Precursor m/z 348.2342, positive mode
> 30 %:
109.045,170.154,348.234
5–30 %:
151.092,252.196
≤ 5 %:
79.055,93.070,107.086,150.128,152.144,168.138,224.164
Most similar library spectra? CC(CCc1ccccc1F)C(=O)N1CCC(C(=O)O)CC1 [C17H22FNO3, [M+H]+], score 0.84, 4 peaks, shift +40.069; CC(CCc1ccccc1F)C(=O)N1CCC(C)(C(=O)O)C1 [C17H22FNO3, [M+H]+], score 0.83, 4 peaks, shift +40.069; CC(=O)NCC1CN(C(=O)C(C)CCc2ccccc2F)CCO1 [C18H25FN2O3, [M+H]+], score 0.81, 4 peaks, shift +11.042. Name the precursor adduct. [M+H]+. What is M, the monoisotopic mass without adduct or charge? 347.2261. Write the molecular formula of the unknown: C21H30FNO2. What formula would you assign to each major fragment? 252.196 C15H26NO2+; 170.154 C10H20NO+; 109.045 C7H6F+. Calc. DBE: 7. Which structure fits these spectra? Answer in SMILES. CC(CCc1ccccc1F)C(=O)N1CCC2(CCC(O)CC2)CC1. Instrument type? Bruker timsTOF Pro 2. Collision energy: 40 eV. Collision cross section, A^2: 184.9.
